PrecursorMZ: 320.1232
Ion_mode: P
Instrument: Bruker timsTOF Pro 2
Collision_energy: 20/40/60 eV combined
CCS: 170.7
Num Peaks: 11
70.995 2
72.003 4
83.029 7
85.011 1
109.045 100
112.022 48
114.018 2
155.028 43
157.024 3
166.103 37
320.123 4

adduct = [M+H]+
neutral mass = 319.1155
formula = C16H18FN3OS
diagnostic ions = 109.045 = fluorobenzyl
smiles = Cc1csc(CNC(=O)N(Cc2ccccc2F)C2CC2)n1
